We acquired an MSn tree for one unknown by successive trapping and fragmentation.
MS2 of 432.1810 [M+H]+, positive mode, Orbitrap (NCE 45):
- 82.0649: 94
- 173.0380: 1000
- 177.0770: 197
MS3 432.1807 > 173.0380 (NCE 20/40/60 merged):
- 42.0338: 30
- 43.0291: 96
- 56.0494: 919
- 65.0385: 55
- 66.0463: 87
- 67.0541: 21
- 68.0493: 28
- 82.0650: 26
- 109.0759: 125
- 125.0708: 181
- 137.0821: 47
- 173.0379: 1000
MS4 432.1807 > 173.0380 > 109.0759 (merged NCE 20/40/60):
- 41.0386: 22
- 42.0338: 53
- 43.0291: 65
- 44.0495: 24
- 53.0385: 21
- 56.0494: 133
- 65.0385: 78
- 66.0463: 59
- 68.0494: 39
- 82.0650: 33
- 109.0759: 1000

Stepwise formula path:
C19H26N7O3S+ -(C13H17N5O)-> C6H9N2O2S+ -(O2S)-> C6H9N2+
Formula: C19H25N7O3S
Smiles: Cc1nn(C)c(C)c1S(=O)(=O)N1CCC(COc2ccc3nnc(C4CC4)n3n2)C1
